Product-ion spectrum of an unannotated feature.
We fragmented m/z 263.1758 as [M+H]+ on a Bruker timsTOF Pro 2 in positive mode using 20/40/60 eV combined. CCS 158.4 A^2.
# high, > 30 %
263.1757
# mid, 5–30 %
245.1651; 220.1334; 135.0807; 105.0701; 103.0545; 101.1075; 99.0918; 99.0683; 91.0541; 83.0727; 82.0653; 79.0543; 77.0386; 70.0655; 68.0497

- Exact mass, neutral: 262.1681
- Fragment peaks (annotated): 135.0807 C9H11O+; 105.0701 C8H9+; 101.1075 C5H13N2+
- Deduce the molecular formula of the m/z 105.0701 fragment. C8H9+
- Assigned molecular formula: C15H22N2O2
- Unsaturation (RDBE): 6
- Top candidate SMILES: Cc1ccc(OCC(=O)N2CCCNCC2)c(C)c1
